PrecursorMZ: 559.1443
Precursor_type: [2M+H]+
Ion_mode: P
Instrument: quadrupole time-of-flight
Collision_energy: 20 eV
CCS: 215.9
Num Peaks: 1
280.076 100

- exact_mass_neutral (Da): 279.0678
- Formula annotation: C12H13N3O3S
- Best-matching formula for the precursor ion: C24H27N6O6S2+
